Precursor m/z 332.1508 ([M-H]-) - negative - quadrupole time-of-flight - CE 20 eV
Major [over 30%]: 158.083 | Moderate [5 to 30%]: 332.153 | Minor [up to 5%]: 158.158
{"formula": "C18H23NO5", "fragments": "158.083 C7H12NO3-", "name": "2-[2-(3,4-dihydro-2H-1-benzopyran-6-yl)-N-(oxan-4-yl)acetamido]acetic acid", "smiles": "O=C(O)CN(C(=O)Cc1ccc2c(c1)CCCO2)C1CCOCC1"}
